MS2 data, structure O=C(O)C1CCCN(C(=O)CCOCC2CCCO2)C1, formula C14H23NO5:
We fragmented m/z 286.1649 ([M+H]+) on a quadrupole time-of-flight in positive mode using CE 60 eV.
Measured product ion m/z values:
strong (>30%): 84.082 [C5H10N+]
medium (5-30%): 67.055 [C5H7+] 82.066 [C5H8N+] 112.076 [C6H10NO+] 128.071 [C6H10NO2+]
weak (<5%): 110.061 [C6H8NO+] 110.097 [C7H12N+] 156.102 [C8H14NO2+]
CCS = 163.8
